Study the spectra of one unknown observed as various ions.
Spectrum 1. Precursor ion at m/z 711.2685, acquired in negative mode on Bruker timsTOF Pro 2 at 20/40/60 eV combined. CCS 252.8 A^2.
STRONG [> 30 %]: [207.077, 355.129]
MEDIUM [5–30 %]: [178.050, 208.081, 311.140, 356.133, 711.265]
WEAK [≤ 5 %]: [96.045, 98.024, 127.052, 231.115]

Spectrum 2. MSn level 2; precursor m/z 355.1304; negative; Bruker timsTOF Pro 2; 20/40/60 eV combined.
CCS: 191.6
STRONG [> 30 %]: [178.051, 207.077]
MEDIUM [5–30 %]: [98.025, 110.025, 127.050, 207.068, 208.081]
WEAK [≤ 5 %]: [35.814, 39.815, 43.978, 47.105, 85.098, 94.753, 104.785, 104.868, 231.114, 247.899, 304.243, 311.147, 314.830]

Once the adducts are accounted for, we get 356.1379 from 711.2685 as [2M-H]-, 356.1377 from 355.1304 as [M-H]-.
Best-fit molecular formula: C19H20N2O5. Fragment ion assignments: from the [2M-H]- precursor, 355.129 C19H19N2O5-; 311.140 C18H19N2O3-; 207.077 C10H11N2O3-; 178.050 C9H8NO3-. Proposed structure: c1cc(C(=O)O)oc1CNC(=O)C1CC(=O)N(Cc2ccc(C)cc2)C1.
